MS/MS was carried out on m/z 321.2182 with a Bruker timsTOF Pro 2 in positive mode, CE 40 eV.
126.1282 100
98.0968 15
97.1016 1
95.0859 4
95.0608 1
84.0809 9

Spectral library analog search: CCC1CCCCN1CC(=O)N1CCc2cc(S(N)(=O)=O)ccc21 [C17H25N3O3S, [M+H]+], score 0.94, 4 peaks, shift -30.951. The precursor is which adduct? [M+H]+. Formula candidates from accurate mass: C11H28N8OS (+0.8 ppm), C18H28N2O3 (+2.9 ppm), C13H29ClN6O (+5.6 ppm), C15H32N2O3S (-7.6 ppm), C11H25FN8O2 (+7.7 ppm); 15 CHNOPSFCl formulas within 10 ppm. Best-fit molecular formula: C18H28N2O3. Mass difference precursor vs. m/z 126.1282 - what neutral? C10H13NO3. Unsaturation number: 6. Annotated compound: 2-(2-ethylpiperidin-1-yl)-N-[2-(2-methoxyphenoxy)ethyl]acetamide. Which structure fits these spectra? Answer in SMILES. CCC1CCCCN1CC(=O)NCCOc1ccccc1OC.
